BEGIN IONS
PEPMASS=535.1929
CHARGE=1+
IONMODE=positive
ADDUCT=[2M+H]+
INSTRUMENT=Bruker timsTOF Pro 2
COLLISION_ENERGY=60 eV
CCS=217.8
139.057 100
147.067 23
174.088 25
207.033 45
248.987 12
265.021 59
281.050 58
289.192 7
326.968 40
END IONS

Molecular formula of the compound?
C13H17NO3S
Which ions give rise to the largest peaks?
139.057 C8H11S+
Functional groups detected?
carboxylic acid; amide; thiophene
Proposed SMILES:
Cc1cc(C(C)NC(=O)C2CC2C(=O)O)c(C)s1
